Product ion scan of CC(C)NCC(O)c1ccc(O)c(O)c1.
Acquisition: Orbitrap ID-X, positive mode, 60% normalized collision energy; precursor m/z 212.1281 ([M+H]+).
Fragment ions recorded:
135.044 | 0.07 "C8H7O2+",
134.060 | 0.14 "C8H8NO+",
109.028 | 0.08 "C6H5O2+",
107.049 | 1.00 "C7H7O+",
106.065 | 0.19 "C7H8N+",
95.049 | 0.18 "C6H7O+",
89.038 | 0.03 "C7H5+",
81.033 | 0.09 "C5H5O+",
79.054 | 0.36 "C6H7+",
77.038 | 0.06 "C6H5+",
44.049 | 0.05 "C2H6N+",
43.054 | 0.04 "C3H7+",
41.038 | 0.05 "C3H5+"
